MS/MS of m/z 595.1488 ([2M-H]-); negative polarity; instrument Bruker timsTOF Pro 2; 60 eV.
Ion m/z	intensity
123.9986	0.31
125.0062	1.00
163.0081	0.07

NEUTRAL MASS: 298.0776
FORMULA: C16H14N2O2S
PRECURSOR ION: C32H27N4O4S2-
FRAGMENTS: 125.0062 C6H5OS-
SMILES: Oc1ccccc1SCc1nnc(Cc2ccccc2)o1
